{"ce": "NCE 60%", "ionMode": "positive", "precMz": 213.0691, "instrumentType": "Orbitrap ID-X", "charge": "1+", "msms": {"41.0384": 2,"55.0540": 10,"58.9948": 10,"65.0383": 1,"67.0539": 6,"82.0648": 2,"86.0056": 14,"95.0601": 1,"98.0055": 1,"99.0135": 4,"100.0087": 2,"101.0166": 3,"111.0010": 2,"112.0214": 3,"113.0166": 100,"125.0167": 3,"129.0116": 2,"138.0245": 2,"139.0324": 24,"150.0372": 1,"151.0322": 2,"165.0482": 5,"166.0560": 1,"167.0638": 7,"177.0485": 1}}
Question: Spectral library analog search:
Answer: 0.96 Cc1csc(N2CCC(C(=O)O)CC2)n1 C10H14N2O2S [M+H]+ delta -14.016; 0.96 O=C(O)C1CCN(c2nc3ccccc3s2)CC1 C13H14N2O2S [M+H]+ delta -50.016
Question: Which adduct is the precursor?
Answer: [M+H]+
Question: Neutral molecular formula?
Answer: C9H12N2O2S
Question: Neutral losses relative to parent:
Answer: CH2O2 (formic acid (or H2O + CO)) to 167.0638
Question: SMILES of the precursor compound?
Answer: O=C(O)C1CCN(c2nccs2)CC1
